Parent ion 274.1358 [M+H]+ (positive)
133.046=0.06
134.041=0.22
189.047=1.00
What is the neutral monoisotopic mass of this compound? 273.1277
Proposed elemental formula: C15H16FN3O
What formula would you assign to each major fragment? 189.047 C10H6FN2O+
What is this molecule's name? 5-(3,3-dimethylazetidine-1-carbonyl)-3-(2-fluorophenyl)-1H-pyrazole
Molecular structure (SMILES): CC1(C)CN(C(=O)c2cc(-c3ccccc3F)n[nH]2)C1
Instrument: Bruker timsTOF Pro 2
Collision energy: 40 eV
CCS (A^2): 162.6
